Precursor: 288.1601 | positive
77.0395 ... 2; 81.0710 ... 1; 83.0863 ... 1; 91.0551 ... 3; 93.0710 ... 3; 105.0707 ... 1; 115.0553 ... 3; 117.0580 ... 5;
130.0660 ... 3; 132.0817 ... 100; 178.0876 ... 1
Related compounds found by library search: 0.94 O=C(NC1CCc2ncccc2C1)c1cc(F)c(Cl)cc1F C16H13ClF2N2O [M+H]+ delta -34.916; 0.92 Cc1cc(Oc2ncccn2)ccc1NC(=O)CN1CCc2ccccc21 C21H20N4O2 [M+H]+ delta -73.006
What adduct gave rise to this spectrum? [M+H]+
Formulas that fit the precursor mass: C9H23ClFN5O2 (+1.4 ppm), C17H21NO3 (+2.4 ppm), C7H22FN7O2S (-4.0 ppm), C12H22ClN5O (+5.3 ppm), C14H25NO3S (-9.4 ppm); 16 CHNOPSFCl formulas within 10 ppm
Neutral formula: C17H21NO3
Give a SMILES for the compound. C(CC(=O)N1CCC(C(=O)O)c2ccccc21)C1CCC1
Instrument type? Bruker timsTOF Pro 2
Collision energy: 40 eV
CCS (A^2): 167.0
